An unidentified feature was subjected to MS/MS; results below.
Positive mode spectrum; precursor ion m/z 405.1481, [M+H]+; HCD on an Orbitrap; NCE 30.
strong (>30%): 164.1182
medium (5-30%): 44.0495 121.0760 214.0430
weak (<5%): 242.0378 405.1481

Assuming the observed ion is [M+H]+, M is 405.1481 - 1.0073 = 404.1408 Da.
Mass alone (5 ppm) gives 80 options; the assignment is C20H22ClFN4O2, error -1.8 ppm, RDBE 11.
Interpreting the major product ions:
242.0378 C11H10ClFNO2+, loss of C9H13N3
214.0430 C10H10ClFNO+, loss of C10H13N3O
164.1182 C9H14N3+, loss of C11H9ClFNO2
121.0760 C7H9N2+, loss of C13H14ClFN2O2
44.0495 C2H6N+, loss of C18H17ClFN3O2
Explained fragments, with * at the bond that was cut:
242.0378 *C(=O)C(C)NC(=O)Cc1c(F)cccc1Cl
214.0430 *C(C)NC(=O)Cc1c(F)cccc1Cl
164.1182 *N1CCN(c2ccccn2)CC1
The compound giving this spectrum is 2-(2-CHLORO-6-FLUOROPHENYL)-N-{1-OXO-1-[4-(PYRIDIN-2-YL)PIPERAZIN-1-YL]PROPAN-2-YL}ACETAMIDE, C20H22ClFN4O2, SMILES O=C(Cc1c(F)cccc1Cl)NC(C)C(=O)N1CCN(c2ccccn2)CC1.
